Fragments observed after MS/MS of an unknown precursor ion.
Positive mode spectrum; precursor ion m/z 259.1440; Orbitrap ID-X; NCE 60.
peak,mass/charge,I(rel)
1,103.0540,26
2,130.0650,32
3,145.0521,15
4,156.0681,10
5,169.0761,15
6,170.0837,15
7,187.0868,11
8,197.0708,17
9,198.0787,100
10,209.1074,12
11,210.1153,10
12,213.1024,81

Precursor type [M+H]+; M(neutral) = 259.1440 - 1.0073 = 258.1367 Da.
9 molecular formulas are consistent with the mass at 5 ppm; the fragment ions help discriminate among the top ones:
C15H18N2O2 -0.4 ppm, 92%
C6H20FN6O2P -0.8 ppm, 88%
C7H20ClFN6O -1.5 ppm, 27%
C10H19ClN6 +2.9 ppm, 65%
Consensus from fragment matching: C15H18N2O2 (-0.4 ppm error, RDBE 8).
Peak-by-peak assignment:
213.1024 C13H13N2O+, loss of C2H6O
198.0787 C12H10N2O+, loss of C3H9O
197.0708 C12H9N2O+, loss of C3H10O
170.0837 C11H10N2+, loss of C4H9O2
130.0650 C9H8N+, loss of C6H11NO2
Cleaved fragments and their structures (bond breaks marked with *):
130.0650 *c1cccc2c(*)nccc12
The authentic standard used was (3S)-1-(5-methoxyisoquinolin-1-yl)piperidin-3-ol, C15H18N2O2, SMILES COc1cccc2c(N3CCCC(O)C3)nccc12.
The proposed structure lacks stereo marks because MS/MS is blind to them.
